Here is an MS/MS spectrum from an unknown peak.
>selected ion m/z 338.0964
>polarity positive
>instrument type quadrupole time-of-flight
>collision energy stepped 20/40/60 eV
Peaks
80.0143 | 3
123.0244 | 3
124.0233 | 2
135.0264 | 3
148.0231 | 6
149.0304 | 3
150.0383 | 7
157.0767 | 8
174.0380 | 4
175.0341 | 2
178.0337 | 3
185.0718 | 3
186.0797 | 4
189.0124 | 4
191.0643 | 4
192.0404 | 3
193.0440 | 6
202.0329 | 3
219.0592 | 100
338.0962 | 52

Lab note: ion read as [M+H]+, so M = 338.0964 - 1.0073 = 337.0891 Da.
Accurate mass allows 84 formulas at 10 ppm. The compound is C18H15N3O2S (+1.9 ppm, 13 rings plus double bonds).
Main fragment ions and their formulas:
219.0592 C11H11N2OS+, loss of C7H5NO
193.0440 C9H9N2OS+, loss of C9H7NO
191.0643 C10H11N2S+, loss of C8H5NO2
189.0124 C9H5N2OS+, loss of C9H11NO
186.0797 C11H10N2O+, loss of C7H6NOS
The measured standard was 4-{2-[3-(5-methylthiophen-2-yl)-6-oxo-1,6-dihydropyridazin-1-yl]ethoxy}benzonitrile (C18H15N3O2S), SMILES Cc1ccc(-c2ccc(=O)n(CCOc3ccc(C#N)cc3)n2)s1.
